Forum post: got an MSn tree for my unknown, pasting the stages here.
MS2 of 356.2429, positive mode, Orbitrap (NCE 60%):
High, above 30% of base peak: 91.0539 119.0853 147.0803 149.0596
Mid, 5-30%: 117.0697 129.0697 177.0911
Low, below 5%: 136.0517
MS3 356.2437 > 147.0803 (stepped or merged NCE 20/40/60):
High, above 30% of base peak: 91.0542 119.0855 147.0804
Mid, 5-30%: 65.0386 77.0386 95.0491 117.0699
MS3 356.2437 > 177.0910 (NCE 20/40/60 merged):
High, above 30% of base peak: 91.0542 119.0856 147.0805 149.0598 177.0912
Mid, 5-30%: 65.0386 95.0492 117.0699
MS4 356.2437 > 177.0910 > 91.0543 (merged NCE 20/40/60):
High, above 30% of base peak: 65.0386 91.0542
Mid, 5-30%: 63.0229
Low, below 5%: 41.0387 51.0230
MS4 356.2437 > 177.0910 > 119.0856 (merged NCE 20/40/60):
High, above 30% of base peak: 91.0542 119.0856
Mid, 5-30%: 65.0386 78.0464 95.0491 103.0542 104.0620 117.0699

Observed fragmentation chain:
C19H34NO5+ -(C9H23NO4)-> C10H11O+
C19H34NO5+ -(C8H21NO3)-> C11H13O2+ -(C4H6O2)-> C7H7+
C19H34NO5+ -(C8H21NO3)-> C11H13O2+ -(C2H2O2)-> C9H11+
Give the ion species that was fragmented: [M+NH4]+. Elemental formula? C19H30O5. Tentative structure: CCCCOCCOCCOCc1cc2c(cc1CCC)OCO2. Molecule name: Piperonyl butoxide.
